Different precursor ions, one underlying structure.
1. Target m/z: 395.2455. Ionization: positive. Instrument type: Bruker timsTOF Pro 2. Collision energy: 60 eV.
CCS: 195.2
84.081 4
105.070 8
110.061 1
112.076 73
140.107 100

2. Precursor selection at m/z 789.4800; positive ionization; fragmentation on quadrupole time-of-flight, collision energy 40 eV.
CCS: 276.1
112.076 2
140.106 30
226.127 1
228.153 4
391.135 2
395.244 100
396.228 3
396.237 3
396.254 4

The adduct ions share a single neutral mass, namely 394.2382 from 395.2455 as [M+H]+, 394.2364 from 789.4800 as [2M+H]+.
Give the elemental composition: C23H30N4O2
What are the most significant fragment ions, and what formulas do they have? from the [2M+H]+ precursor, 395.244 C23H31N4O2+; 140.106 C8H14NO+
What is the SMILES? O=C(N1CCc2c(ncn2CCc2ccccc2)C1)C1(N2CCOCC2)CCC1
What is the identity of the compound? 4-{1-[1-(2-phenylethyl)-1H,4H,5H,6H,7H-imidazo[4,5-c]pyridine-5-carbonyl]cyclobutyl}morpholine
